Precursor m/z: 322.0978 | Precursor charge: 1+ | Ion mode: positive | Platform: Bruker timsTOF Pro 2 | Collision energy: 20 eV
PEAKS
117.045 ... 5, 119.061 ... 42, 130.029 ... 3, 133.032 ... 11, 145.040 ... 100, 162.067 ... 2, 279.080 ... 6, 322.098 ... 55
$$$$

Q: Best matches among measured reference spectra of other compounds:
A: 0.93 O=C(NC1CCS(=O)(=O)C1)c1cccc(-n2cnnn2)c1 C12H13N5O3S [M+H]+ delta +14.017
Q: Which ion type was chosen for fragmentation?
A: [M+H]+
Q: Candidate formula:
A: C13H15N5O3S
Q: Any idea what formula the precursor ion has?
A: C13H16N5O3S+
Q: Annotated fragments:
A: 133.032 C5H9O2S+
Q: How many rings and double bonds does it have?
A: 9
Q: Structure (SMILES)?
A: CC1(NC(=O)c2cccc(-n3cnnn3)c2)CCS(=O)(=O)C1
